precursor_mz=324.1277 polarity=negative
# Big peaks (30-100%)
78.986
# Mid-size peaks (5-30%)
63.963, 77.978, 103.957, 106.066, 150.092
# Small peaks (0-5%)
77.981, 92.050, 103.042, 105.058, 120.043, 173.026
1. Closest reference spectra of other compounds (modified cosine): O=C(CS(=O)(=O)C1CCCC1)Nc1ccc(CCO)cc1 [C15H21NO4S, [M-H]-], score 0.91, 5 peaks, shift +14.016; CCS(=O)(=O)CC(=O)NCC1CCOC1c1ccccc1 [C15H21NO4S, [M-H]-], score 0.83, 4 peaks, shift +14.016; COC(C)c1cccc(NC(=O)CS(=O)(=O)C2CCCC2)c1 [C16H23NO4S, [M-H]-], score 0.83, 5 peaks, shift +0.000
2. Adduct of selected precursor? [M-H]-
3. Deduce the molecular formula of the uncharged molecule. C16H23NO4S
4. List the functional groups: amide, sulfone, benzene ring
5. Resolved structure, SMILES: CCOCc1cccc(NC(=O)CS(=O)(=O)C2CCCC2)c1
6. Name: 2-(cyclopentanesulfonyl)-N-[3-(ethoxymethyl)phenyl]acetamide
7. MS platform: Bruker timsTOF Pro 2
8. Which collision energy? 60 eV
9. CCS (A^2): 182.2
